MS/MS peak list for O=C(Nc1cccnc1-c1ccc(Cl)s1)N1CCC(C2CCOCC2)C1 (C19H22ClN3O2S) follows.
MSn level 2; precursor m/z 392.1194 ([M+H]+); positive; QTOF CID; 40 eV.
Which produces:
> 156.139:10.1 "C9H18NO+"
> 202.020:9.7
> 218.978:6.2 "C10H4ClN2S+"
> 236.989:100.0 "C10H6ClN2OS+"
CCS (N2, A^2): 196.6
